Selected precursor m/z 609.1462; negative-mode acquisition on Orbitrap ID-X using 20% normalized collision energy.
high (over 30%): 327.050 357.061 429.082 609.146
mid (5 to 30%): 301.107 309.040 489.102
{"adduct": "[M-H]-", "formula": "C27H30O16", "smiles": "C1(O)C(O)C(CO)OC(c2c(O)cc(O)c3c(=O)cc(-c4ccc(O)c(O)c4)oc23)C1OC1OC(CO)C(O)C(O)C1O", "name": "2''-O-beta-L-galactopyranosylorientin", "reported_from": "Trollius ledebouri, Cannabis sativa"}
